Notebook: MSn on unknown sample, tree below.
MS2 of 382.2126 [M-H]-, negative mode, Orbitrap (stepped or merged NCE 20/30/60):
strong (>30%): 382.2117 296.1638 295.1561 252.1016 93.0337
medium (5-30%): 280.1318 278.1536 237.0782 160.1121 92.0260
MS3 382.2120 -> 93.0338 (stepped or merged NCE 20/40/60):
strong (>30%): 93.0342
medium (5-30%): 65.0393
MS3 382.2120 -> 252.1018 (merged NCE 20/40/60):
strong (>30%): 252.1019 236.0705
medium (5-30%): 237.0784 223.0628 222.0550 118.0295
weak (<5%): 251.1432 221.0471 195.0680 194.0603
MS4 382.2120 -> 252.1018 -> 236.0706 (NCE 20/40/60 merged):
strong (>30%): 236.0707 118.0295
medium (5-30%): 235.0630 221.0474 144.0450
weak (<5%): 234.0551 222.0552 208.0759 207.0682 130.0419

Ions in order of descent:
C22H28N3O3- -(C16H23N3O2)-> C6H5O-
C22H28N3O3- -(C6H14N2O)-> C16H14NO2- -(CH4)-> C15H10NO2-
State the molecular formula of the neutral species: C22H29N3O3. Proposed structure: CC(Oc1ccc(C(=O)Nc2c(C(C)C)cccc2C(C)C)cc1)C(=O)NN.
